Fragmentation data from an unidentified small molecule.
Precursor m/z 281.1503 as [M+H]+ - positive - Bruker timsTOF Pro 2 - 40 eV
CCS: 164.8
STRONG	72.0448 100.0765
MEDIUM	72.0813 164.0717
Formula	C14H20N2O4
Rdbe	6
Smiles	C(=O)(CCOC(=O)c1noc2c1CCCCC2)N(C)C
